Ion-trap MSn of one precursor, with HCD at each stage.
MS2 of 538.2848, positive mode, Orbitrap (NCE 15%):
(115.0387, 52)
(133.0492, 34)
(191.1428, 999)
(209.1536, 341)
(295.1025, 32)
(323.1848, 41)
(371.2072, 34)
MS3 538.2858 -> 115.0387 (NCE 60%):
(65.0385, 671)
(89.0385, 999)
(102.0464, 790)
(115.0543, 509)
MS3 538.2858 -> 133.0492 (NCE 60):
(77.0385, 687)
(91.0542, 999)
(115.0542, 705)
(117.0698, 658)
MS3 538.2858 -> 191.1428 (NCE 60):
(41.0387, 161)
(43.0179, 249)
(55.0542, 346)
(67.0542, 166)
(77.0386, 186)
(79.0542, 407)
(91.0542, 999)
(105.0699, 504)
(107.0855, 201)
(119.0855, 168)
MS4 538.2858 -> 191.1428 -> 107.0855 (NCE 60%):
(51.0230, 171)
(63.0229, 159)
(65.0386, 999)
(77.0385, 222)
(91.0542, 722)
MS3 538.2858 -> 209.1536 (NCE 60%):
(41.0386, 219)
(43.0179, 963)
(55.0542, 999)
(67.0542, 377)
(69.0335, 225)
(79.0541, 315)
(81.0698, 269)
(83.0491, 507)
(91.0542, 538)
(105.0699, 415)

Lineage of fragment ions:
C24H44NO12+ -(C19H37NO9)-> C5H7O3+
C24H44NO12+ -(C19H35NO8)-> C5H9O4+
C24H44NO12+ -(C11H25NO11)-> C13H19O+ -(C5H8O)-> C8H11+
C24H44NO12+ -(C11H23NO10)-> C13H21O2+
Adduct: [M+NH4]+
Formula: C24H40O12
Np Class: Terpenoids / Apocarotenoids / Megastigmanes
Smiles: C(C)(C=CC1(O)C(C)CC(=O)CC1(C)C)OC1OC(COC2OCC(O)C(O)C2O)C(O)C(O)C1O
